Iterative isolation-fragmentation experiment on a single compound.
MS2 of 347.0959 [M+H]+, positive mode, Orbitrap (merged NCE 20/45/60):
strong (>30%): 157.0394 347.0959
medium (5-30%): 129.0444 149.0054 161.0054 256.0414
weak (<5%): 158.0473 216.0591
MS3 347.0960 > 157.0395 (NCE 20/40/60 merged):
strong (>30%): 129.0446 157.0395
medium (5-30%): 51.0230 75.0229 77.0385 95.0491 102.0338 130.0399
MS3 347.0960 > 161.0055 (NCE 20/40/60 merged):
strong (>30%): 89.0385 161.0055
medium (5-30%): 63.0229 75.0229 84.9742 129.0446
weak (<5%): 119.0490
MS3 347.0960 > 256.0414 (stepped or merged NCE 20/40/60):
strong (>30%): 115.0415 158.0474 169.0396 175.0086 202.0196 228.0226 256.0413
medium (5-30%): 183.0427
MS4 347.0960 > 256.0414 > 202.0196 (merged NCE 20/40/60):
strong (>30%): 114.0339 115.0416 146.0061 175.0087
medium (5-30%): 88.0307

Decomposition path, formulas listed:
C19H15N4OS+ -(C7H7)-> C12H8N4OS+ -(C2H2N2)-> C10H6N2OS+
Question: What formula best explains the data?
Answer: C19H14N4OS
Question: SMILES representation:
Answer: c1ccc(CCc2nnc3sc(-c4cc5ccccc5o4)nn23)cc1
